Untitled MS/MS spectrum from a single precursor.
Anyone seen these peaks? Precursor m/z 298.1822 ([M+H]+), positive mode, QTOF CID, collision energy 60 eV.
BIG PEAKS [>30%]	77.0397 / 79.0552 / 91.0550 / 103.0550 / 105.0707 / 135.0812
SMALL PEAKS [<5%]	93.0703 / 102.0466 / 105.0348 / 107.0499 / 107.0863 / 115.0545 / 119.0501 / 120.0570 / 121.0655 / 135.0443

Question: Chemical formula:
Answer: C16H24FNO3
Question: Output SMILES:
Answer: CCOCc1cc(CN2CC(F)CC2CO)ccc1OC
